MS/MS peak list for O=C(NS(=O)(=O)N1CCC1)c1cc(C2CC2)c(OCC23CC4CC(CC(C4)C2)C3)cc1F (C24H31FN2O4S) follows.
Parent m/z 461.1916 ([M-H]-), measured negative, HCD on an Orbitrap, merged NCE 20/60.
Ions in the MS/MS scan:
Low (0-5%): m/z 41.9981 [CNO-]	77.9651 [NO2S-]	135.0234 [C3H7N2O2S-]	149.0407 [C9H6FO-]	190.0310 [C10H5FNO2-]	279.1750	299.1806	311.0506 [C13H12FN2O4S-]	312.0587 [C13H13FN2O4S-]
Mid (5-30%): m/z 176.0514 [C10H7FNO-]	192.0464 [C10H7FNO2-]	297.0347
High (30-100%): m/z 461.1898 [C24H30FN2O4S-]
